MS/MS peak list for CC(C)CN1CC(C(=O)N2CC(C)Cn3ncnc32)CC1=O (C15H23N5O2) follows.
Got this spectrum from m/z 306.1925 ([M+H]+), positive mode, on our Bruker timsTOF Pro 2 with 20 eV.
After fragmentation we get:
86.0966:5[C5H12N+] 139.0981:32[C6H11N4+] 168.1022:10[C9H14NO2+] 193.1088:34[C9H13N4O+] 221.1036:47[C10H13N4O2+] 306.1929:100[C15H24N5O2+]
